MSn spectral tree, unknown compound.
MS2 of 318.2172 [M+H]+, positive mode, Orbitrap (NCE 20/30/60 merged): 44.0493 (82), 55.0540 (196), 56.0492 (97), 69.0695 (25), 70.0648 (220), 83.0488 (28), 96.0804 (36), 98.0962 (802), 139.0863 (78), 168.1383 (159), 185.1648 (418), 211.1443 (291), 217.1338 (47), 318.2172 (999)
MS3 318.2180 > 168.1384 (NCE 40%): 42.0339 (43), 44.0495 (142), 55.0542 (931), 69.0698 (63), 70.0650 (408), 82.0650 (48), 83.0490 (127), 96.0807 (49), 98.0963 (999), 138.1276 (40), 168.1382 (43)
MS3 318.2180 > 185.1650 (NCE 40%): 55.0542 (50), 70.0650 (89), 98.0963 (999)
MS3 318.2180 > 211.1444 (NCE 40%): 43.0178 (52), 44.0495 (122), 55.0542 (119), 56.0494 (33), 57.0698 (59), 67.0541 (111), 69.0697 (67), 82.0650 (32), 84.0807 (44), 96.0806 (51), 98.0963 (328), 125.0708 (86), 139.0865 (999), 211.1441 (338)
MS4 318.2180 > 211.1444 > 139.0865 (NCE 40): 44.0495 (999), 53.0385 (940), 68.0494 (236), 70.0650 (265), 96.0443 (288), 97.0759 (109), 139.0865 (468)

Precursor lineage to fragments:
C18H28N3O2+ -(C8H10N2O)-> C10H18NO+
C18H28N3O2+ -(C8H7NO)-> C10H21N2O+
C18H28N3O2+ -(C7H9N)-> C11H19N2O2+ -(C4H8O)-> C7H11N2O+
Proposed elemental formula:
C18H27N3O2
Can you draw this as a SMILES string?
Cc1cccc(NC(=O)NC2CCN(CC3CCOC3)CC2)c1
